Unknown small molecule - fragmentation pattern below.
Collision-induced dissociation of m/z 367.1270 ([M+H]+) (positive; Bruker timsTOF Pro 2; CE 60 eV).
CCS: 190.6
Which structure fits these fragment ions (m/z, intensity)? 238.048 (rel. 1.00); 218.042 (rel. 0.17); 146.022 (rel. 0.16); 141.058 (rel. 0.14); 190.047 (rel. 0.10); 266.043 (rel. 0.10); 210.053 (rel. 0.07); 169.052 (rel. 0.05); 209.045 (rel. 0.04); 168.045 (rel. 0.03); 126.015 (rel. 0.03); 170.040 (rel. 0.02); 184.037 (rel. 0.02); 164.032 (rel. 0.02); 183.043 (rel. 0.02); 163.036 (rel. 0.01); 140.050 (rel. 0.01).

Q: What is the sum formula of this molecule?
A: C18H17F3N2O3
Q: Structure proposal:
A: O=C(NC1CCOCC1)c1ccc(Oc2ccc(C(F)(F)F)cn2)cc1
